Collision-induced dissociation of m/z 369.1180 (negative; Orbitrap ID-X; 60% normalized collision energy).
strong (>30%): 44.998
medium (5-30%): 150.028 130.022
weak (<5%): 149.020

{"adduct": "[M+HCOO]-", "formula": "C15H15F3N4O", "precursor_ion": "C16H16F3N4O3-", "rdbe": "9", "smiles": "Nc1cn(Cc2ccc(C(=O)NC3CC3)cc2)nc1C(F)(F)F"}
